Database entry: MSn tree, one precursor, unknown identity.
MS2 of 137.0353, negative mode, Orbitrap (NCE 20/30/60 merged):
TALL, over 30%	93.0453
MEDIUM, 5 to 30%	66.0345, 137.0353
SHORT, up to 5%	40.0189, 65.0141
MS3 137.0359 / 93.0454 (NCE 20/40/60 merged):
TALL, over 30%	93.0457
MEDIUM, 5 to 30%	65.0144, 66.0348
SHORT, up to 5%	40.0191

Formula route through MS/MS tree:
C6H5N2O2-, minus CO2 gives C5H5N2-
Which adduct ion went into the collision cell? [M-H]-. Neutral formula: C6H6N2O2. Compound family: Organoheterocyclic compounds > Azoles > Imidazoles. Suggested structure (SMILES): O=C(O)C=Cc1cnc[nH]1. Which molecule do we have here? urocanic acid.
